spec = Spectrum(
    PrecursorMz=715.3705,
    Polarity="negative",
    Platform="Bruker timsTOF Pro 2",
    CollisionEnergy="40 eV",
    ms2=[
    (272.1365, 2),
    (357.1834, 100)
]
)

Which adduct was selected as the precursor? [2M-H]-. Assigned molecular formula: C20H26N2O4.
